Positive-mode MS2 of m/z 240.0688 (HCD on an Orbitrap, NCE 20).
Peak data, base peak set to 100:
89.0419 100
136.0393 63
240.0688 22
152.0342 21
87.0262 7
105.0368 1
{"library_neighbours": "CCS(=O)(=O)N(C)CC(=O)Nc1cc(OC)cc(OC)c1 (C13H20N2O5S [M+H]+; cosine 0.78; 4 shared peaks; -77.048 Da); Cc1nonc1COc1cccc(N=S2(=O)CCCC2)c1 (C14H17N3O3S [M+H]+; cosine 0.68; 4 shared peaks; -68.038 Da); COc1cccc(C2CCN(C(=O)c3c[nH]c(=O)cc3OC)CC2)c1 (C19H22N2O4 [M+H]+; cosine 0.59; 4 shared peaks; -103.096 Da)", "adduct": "[M+H]+", "candidate_formulas": "C11H13NO3S (-0.4 ppm), C9H15F2NS2 (+0.5 ppm), C6H14ClN5OS (+3.2 ppm); 7 CHNOPSFCl formulas within 5 ppm", "formula": "C11H13NO3S", "rdbe": "6", "smiles": "C(=O)(O)c1cccc(N=S2(=O)CCCC2)c1"}
